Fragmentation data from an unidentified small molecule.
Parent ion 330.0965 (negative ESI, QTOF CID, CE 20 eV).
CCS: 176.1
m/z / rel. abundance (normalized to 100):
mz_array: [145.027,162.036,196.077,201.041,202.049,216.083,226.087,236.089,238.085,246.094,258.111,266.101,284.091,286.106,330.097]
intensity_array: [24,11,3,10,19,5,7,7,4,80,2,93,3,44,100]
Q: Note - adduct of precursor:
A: [M-H]-
Q: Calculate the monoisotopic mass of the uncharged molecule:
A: 331.1031
Q: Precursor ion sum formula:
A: C15H15F3NO4-
Q: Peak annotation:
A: 286.106 C14H15F3NO2-, 202.049 C9H7F3NO-, 145.027 C7H4F3-
Q: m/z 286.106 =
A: C14H15F3NO2-
Q: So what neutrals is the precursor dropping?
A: CO2 (carbon dioxide) to 286.106
Q: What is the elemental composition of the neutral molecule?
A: C15H16F3NO4
Q: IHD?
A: 7
Q: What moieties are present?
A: carboxylic acid; amide; benzene ring; trifluoromethyl
Q: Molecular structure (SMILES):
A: O=C(O)CN(C(=O)c1cccc(C(F)(F)F)c1)C1CCOCC1
